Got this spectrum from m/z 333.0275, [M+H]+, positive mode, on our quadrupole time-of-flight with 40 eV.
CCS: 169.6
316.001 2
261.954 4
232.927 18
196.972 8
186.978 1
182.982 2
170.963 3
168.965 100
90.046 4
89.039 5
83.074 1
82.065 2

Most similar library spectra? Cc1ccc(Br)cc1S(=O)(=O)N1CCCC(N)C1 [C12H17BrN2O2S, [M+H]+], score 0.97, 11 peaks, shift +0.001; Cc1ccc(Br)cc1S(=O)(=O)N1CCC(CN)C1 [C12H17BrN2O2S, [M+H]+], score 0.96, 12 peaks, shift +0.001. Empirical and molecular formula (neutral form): C12H17BrN2O2S. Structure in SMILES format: Cc1ccc(Br)cc1S(=O)(=O)N1CCC(N)CC1.
